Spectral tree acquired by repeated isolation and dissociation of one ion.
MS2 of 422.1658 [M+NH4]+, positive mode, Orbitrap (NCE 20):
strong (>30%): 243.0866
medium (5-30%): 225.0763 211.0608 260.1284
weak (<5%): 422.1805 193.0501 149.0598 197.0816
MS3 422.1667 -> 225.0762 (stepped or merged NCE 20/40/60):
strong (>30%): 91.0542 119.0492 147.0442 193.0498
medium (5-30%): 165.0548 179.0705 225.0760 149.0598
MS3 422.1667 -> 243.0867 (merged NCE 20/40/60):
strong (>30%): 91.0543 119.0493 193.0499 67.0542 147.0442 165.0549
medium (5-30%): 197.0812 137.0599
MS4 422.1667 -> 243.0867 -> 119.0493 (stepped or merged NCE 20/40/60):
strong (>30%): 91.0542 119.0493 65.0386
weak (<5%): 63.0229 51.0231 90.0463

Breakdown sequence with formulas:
C17H28NO11+ -(C6H15NO6)-> C11H13O5+
C17H28NO11+ -(C6H13NO5)-> C11H15O6+ -(C3H8O5)-> C8H7O+
formula	C17H24O11
class	Prenol lipids / Terpene glycosides
name	11-Methylforsythide
smiles	COC(=O)C1=COC(OC2OC(CO)C(O)C(O)C2O)C2C(C(=O)O)CCC12
reported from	Forsythia europaea
